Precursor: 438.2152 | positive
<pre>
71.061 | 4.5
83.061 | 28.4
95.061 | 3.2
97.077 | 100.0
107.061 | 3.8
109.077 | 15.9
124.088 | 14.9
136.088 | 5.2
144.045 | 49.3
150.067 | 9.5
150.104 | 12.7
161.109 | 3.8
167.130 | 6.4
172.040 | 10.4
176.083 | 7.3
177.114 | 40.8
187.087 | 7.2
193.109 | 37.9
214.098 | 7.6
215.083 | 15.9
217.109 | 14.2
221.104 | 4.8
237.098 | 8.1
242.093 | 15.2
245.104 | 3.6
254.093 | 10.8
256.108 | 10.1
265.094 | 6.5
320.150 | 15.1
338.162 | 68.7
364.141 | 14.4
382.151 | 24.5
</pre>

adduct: [M+H]+
neutral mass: 437.2063
candidate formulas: C22H38Cl2FNS (-1.6 ppm), C23H27N5O4 (+3.7 ppm), C17H36N5O2PS2 (+7.1 ppm), C22H30F2N3O2P (+8.1 ppm); 121 CHNOPSFCl formulas within 10 ppm
formula: C23H27N5O4
fragments: 338.162 C18H20N5O2+, 144.045 C9H6NO+, 97.077 C5H9N2+
groups: amide, carbamate, benzene ring, piperazine, imidazole
smiles: Cn1ccnc1C1CN(C(=O)OC(C)(C)C)CCN1C(=O)c1cc(-c2ccccc2)no1
name: tert-butyl 3-(1-methyl-1H-imidazol-2-yl)-4-(3-phenyl-1,2-oxazole-5-carbonyl)piperazine-1-carboxylate
instrument: Bruker timsTOF Pro 2
collision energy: 40 eV
ccs: 212.4
